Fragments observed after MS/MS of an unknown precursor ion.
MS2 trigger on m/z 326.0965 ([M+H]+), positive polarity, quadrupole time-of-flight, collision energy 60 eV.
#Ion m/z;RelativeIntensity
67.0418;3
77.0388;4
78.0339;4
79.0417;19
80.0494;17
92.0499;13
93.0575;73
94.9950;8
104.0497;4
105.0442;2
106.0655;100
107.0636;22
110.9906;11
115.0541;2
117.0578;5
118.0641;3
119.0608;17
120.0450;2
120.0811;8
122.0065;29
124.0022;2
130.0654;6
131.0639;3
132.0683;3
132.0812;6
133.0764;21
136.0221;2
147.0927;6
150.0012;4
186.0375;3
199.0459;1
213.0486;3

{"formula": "C17H15N3O2S", "smiles": "O=C(c1ncoc1-c1cccs1)N(Cc1ccncc1)C1CC1"}
